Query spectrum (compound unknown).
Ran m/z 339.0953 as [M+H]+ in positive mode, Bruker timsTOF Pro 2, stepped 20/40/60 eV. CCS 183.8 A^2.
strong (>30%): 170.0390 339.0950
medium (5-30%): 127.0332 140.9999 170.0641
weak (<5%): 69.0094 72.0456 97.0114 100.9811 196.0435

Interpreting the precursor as [M+H]+ gives M = 339.0953 - 1.0073, i.e. 338.0880 Da.
Only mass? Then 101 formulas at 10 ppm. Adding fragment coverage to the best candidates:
C11H19FN4O3S2 -0.7 ppm, 100%
C9H13F3N8OS -1.4 ppm, 100%
C12H23N2O3PS2 -2.2 ppm, 100%
C14H18N4O2S2 +2.7 ppm, 100%
Candidate C14H18N4O2S2 preferred (+2.7 ppm, RDBE 8); candidates such as C11H19FN4O3S2 achieve the same coverage only with more heteroatom kinds.
Fragment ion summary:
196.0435 C9H10NO2S+, loss of C5H9N3S
170.0641 C8H12NOS+, loss of C6H7N3OS
170.0390 C6H8N3OS+, loss of C8H11NOS
127.0332 C5H7N2S+, loss of C9H12N2O2S
Taken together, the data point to CCCc1nnc(NC(=O)N2CCOC(c3ccsc3)C2)s1 (C14H18N4O2S2).
